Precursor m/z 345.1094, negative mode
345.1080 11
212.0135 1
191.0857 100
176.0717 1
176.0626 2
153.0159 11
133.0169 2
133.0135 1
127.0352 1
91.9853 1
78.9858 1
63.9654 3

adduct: [M-H]-
candidate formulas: C15H20F2N2O3S (+1.2 ppm), C11H19N6O5P (+3.5 ppm), C11H20F2N2O8 (-6.1 ppm), C15H17F3N2O4 (+7.6 ppm); 88 CHNOPSFCl formulas within 10 ppm
formula: C15H20F2N2O3S
smiles: CS(=O)(=O)NCC1CCCN(C(=O)Cc2cc(F)ccc2F)C1
instrument: Bruker timsTOF Pro 2
collision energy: stepped 20/40/60 eV
ccs: 188.0
